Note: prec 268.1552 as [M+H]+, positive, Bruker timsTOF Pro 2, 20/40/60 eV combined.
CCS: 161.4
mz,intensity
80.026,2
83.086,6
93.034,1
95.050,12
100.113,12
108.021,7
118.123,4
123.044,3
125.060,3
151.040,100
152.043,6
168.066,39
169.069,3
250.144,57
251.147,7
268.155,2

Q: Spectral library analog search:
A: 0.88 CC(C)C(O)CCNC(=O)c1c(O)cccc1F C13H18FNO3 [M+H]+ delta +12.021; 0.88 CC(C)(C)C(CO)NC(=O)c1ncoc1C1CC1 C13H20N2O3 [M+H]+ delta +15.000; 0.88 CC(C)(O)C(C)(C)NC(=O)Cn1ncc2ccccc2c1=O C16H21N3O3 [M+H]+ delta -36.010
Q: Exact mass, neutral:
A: 267.1471
Q: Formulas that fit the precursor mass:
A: C7H21N7O2S (+0.7 ppm), C15H17N5 (-1.8 ppm), C14H21NO4 (+3.2 ppm), C9H22ClN5O2 (+6.4 ppm), C15H22FNS (+8.3 ppm); 13 CHNOPSFCl formulas within 10 ppm
Q: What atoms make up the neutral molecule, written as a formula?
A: C14H21NO4
Q: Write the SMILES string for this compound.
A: COc1ccc(C(=O)NC(C)(C)C(C)(C)O)c(O)c1
Q: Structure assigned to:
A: 2-hydroxy-N-(3-hydroxy-2,3-dimethylbutan-2-yl)-4-methoxybenzamide
